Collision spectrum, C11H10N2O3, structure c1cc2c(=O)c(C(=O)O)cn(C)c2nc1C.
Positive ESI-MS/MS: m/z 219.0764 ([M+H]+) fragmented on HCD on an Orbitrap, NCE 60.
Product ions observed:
Strong [30-100%]: 104.0492 118.0649 145.0758 [C9H9N2+] 173.0709 [C10H9N2O+]
Medium [5-30%]: 53.0384 91.0540 95.0489 116.0493 117.0571 130.0524 [C8H6N2+] 144.0681 [C9H8N2+] 157.0759 [C10H9N2+] 219.0765 [C11H11N2O3+]
Weak [0-5%]: 129.0446 [C8H5N2+] 201.0658 [C11H9N2O2+]
